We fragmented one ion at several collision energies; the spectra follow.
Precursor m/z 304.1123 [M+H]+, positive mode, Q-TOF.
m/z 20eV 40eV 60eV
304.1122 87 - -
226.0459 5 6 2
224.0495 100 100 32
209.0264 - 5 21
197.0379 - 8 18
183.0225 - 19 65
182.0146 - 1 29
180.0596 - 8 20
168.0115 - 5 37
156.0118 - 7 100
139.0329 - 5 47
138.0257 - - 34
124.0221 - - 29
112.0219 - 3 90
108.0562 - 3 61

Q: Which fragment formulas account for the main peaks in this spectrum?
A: 224.0495 C9H10N3O2S+; 209.0264 C8H7N3O2S+; 180.0596 C8H10N3S+
Q: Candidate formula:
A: C15H17N3O2S
Q: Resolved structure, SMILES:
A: Cc1nc(-c2cnn(C)c2)sc1C(=O)OC1(C2CC2)CC1
